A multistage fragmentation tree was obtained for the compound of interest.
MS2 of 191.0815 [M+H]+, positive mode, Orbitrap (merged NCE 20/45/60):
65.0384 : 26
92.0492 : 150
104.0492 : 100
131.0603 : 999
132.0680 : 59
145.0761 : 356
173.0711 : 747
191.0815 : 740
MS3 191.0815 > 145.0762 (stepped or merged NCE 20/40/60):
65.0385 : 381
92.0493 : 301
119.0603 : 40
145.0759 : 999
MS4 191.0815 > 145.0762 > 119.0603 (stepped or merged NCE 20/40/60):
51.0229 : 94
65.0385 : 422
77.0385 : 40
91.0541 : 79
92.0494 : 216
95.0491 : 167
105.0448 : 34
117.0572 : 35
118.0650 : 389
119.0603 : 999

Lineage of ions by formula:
C10H11N2O2+ -(CH2O2)-> C9H9N2+ -(C2H2)-> C7H7N2+
Formula: C10H10N2O2
Class: Organoheterocyclic compounds / Benzimidazoles
Smiles: O=C(O)CCc1nc2ccccc2[nH]1
Name: Procodazole
